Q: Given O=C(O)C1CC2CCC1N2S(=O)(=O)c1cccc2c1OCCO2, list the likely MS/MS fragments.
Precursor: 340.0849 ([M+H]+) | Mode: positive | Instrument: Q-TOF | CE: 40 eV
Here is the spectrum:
(242.1180,3) / (214.0872,3) / (199.0071,19) / (183.0118,9) / (163.0505,4) / (151.0404,3) / (135.0451,90) / (123.0688,9) / (107.0136,100) / (95.0741,2) / (80.0498,3) / (79.0550,6) / (79.0182,2) / (77.0393,3) / (68.0499,3)
CCS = 165.4
